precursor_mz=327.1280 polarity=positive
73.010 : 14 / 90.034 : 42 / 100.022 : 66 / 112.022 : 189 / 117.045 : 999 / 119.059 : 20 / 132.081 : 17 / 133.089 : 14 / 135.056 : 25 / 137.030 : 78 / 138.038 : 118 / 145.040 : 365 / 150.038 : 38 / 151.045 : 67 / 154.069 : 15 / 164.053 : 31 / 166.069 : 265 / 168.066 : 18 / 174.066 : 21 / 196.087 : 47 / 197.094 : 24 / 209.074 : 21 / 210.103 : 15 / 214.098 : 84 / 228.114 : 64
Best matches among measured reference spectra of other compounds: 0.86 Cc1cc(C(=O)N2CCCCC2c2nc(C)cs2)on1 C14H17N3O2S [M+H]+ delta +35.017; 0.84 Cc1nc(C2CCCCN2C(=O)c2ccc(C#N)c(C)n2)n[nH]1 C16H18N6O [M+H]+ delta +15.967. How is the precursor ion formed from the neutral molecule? [M+H]+. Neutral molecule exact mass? 326.1201. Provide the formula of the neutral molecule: C17H18N4OS. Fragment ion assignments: 214.098 C12H12N3O+; 166.069 C9H12NS+; 151.045 C8H9NS+; 145.040 C8H5N2O+; 138.038 C7H8NS+; 137.030 C7H7NS+; 117.045 C7H5N2+; 112.022 C5H6NS+. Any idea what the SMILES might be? c1(C2CCCCN2C(=O)c2ccc(C#N)c(C)n2)nc(C)cs1. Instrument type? Bruker timsTOF Pro 2. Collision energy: 40 eV. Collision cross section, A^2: 178.2.
